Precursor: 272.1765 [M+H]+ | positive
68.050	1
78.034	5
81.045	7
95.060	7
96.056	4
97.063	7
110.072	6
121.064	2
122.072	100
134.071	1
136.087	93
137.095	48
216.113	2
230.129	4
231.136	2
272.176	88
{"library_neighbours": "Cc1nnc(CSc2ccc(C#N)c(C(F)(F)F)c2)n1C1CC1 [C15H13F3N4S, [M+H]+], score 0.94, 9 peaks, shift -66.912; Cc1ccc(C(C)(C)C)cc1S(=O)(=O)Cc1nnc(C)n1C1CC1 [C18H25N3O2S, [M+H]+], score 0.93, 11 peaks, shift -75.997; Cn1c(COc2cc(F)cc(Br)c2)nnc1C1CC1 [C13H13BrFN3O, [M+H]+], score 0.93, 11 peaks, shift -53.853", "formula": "C16H21N3O", "precursor_ion": "C16H22N3O+", "groups": "benzene ring", "smiles": "Cc1nnc(COc2cccc(C(C)C)c2)n1C1CC1", "name": "4-cyclopropyl-3-methyl-5-{[3-(propan-2-yl)phenoxy]methyl}-4H-1,2,4-triazole", "instrument": "Bruker timsTOF Pro 2", "collision_energy": "stepped 20/40/60 eV", "ccs": "170.3"}
